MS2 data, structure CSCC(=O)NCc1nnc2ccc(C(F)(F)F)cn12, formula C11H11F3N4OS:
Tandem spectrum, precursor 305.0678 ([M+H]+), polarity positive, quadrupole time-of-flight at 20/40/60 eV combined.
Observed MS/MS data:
126.0156;0.094
141.0264;0.164
146.0218;0.295
161.0328;0.070
188.0435;0.609 = C7H5F3N3+
200.0436;1.000 = C8H5F3N3+
217.0703;0.730 = C8H8F3N4+
305.0685;0.718 = C11H12F3N4OS+
Collision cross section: 163.9
